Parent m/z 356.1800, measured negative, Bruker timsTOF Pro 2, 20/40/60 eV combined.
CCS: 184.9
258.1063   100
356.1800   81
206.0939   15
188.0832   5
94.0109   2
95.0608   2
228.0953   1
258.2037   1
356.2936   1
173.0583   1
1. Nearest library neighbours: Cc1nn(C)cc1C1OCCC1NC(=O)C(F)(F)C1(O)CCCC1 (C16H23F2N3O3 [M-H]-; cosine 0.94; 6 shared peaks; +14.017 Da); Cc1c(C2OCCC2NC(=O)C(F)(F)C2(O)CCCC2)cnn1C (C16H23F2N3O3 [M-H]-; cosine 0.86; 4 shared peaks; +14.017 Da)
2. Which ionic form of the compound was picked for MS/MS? [M-H]-
3. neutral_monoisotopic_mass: 357.1864
4. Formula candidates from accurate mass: C14H26F3N3O4 (-0.7 ppm), C17H25F2N3O3 (+2.5 ppm), C22H28ClNO (+3.7 ppm), C17H25F6N (-5.2 ppm); 46 CHNOPSFCl formulas within 10 ppm
5. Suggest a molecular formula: C17H25F2N3O3
6. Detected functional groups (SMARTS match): amide; alcohol; pyrazole
7. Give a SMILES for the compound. Cc1nn(C)cc1C1OCCC1NC(=O)C(F)(F)C1(O)CCCCC1
